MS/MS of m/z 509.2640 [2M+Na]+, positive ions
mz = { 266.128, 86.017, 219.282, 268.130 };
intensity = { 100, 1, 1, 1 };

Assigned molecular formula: C14H17N3O. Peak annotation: 266.128 C14H17N3NaO+. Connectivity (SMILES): C1CCCCc2nnc(-c3ccc(OC)cc3)n21. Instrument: Bruker timsTOF Pro 2. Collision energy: 60 eV. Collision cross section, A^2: 241.3.
